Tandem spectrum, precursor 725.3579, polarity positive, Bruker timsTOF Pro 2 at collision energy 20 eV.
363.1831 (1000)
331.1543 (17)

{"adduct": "[2M+H]+", "formula": "C21H22N4O2", "fragments": "363.1831 C21H23N4O2+", "smiles": "c1ccc(-c2nc(C3CC3)n[nH]2)cc1NC(=O)Cc1cccc(COC)c1", "name": "N-[3-(3-cyclopropyl-1H-1,2,4-triazol-5-yl)phenyl]-2-[3-(methoxymethyl)phenyl]acetamide"}
